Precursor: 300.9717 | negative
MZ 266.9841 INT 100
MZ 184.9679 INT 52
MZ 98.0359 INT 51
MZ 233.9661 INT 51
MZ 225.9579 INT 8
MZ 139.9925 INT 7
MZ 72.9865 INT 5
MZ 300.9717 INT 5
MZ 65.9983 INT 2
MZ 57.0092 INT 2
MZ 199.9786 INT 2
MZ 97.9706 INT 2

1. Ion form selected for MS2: [M-H]-
2. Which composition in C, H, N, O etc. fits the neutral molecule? C10H8Cl2N4OS
3. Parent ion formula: C10H7Cl2N4OS-
4. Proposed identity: iKIX1
5. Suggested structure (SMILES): N#CCC(=O)NNC(=S)Nc1ccc(Cl)c(Cl)c1
6. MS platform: Orbitrap ID-X
7. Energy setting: NCE 20%
